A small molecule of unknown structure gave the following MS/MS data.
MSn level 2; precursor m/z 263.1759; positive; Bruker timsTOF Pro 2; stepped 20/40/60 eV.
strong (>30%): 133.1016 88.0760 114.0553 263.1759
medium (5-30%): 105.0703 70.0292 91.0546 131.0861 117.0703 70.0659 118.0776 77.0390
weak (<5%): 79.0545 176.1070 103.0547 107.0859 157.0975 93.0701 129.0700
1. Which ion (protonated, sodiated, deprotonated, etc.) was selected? [M+H]+
2. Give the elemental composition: C15H22N2O2
3. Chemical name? N-[2-(2,4-dimethylphenyl)ethyl]morpholine-4-carboxamide
4. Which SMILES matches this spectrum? Cc1ccc(CCNC(=O)N2CCOCC2)c(C)c1
